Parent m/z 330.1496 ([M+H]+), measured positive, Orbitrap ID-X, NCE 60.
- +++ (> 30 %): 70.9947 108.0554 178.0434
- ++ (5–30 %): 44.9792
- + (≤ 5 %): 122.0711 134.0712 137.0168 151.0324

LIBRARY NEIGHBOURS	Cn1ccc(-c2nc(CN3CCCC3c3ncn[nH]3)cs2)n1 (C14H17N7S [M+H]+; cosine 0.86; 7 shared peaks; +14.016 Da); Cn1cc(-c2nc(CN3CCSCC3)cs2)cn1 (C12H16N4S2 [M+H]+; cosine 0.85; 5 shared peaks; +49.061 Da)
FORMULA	C15H19N7S
FRAGMENTS	178.0434 C8H8N3S+; 151.0324 C7H7N2S+; 137.0168 C6H5N2S+; 122.0711 C6H8N3+; 108.0554 C5H6N3+
SMILES	c1(C2CCN(Cc3csc(-c4ccn(C)n4)n3)CC2)ncn[nH]1
